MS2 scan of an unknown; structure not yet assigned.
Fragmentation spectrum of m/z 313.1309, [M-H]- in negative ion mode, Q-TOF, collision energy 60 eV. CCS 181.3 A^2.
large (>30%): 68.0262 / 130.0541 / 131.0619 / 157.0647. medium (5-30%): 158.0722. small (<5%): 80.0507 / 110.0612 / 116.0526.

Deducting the [M-H]- adduct from the precursor gives 313.1309 + 1.0073 = 314.1382 Da.
Taking C16H18N4O3 from the 40 candidates at 10 ppm (+0.9 ppm error, RDBE 10).
Proposed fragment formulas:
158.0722 C9H8N3-, loss of C7H9NO3
157.0647 C11H9O-, loss of C5H8N4O2
68.0262 C2H2N3-, loss of C14H15NO3
Result: (1S,3R)-3-[2-methyl-4-(1H-1,2,4-triazol-1-yl)benzamido]cyclopentane-1-carboxylic acid | C16H18N4O3 | Cc1cc(-n2cncn2)ccc1C(=O)NC1CCC(C(=O)O)C1
